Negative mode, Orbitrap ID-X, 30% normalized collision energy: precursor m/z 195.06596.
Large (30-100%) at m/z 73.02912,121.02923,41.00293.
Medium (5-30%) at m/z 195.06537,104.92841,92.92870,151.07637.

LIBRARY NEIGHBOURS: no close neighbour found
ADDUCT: [M+HCOO]-
FORMULA: C9H10O2
CLASS: Benzenoids > Phenols > Benzenediols
NP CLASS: Shikimates and Phenylpropanoids / Phenylpropanoids (C6-C3) / Cinnamic acids and derivatives
NAME: 4-Allylpyrocatechol
SMILES: C=CCc1ccc(O)c(O)c1
